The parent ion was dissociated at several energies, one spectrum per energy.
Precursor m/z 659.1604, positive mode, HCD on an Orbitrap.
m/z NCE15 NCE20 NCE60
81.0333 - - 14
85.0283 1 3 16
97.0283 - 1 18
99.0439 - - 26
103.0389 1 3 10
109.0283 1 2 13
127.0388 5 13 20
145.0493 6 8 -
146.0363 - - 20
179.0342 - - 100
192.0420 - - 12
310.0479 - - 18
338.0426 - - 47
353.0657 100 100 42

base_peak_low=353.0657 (C19H13O7+); base_peak_high=179.0342 (C9H7O4+)
ADDUCT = [M+H]+
FRAGMENTS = 353.0657 C19H13O7+; 338.0426 C18H10O7+; 310.0479 C17H10O6+; 192.0420 C10H8O4+; 179.0342 C9H7O4+; 146.0363 C9H6O2+; 127.0388 C6H7O3+; 109.0283 C6H5O2+
FORMULA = C31H30O16
NAME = HY-N8128
SMILES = COc1cc2cc(Oc3ccc4ccc(=O)oc4c3)c(=O)oc2cc1OC1OC(COC(=O)CC(C)(O)CC(=O)O)C(O)C(O)C1O
MAIN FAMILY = Thymelaeaceae
